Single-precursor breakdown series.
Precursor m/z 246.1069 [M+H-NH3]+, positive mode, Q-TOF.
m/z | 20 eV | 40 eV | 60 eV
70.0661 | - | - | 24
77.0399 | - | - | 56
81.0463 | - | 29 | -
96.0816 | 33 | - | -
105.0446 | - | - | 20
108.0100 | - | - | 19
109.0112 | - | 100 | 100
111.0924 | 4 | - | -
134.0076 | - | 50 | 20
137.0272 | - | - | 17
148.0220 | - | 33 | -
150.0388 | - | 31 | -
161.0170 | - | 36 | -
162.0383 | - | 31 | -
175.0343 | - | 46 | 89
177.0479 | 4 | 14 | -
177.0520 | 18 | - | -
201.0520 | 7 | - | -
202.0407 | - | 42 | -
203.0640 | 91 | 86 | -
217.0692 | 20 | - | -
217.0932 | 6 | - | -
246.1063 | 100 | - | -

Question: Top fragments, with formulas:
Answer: 217.0692 C11H11N3S+, 203.0640 C11H11N2S+, 177.0479 C9H9N2S+, 175.0343 C9H7N2S+, 162.0383 C9H8NS+, 161.0170 C8H5N2S+, 148.0220 C8H6NS+, 134.0076 C7H4NS+
Question: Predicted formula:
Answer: C13H18N4S
Question: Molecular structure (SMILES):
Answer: NCCN1CCN(c2nc3ccccc3s2)CC1
